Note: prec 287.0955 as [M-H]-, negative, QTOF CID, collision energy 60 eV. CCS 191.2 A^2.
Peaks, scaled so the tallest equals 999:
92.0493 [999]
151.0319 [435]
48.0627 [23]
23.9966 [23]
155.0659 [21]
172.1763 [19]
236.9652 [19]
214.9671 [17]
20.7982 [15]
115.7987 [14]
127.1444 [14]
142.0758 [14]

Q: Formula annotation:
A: C16H17ClN2O
Q: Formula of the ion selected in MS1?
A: C16H16ClN2O-
Q: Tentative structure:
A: c1cnccc1NC(=O)C(c1ccc(Cl)cc1)C(C)C
